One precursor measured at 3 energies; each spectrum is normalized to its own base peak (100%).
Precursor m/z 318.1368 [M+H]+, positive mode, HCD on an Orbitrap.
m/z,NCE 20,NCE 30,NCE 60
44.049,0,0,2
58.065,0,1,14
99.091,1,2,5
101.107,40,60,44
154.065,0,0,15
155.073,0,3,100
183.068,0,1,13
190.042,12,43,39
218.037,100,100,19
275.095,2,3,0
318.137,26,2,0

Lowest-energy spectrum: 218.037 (C12H9ClNO+) on top. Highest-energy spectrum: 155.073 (C11H9N+) on top.
1. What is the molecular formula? C17H20ClN3O
2. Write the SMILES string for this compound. CN1CCN(C(=O)Cc2cccn2-c2cccc(Cl)c2)CC1
3. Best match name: 2-[1-(3-CHLOROPHENYL)-1H-PYRROL-2-YL]-1-(4-METHYLPIPERAZIN-1-YL)ETHAN-1-ONE
